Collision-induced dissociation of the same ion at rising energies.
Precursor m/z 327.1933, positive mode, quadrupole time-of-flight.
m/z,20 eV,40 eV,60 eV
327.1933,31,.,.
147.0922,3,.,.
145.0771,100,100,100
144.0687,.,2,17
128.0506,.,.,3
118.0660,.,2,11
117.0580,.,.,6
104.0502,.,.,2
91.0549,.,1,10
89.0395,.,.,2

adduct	[M+H]+
fragments	145.0771 C9H9N2+; 144.0687 C9H8N2+; 91.0549 C7H7+
formula	C17H22N6O
smiles	COC1CN(Cc2ccc3c(c2)ncn3C)CC1c1cn(C)nn1
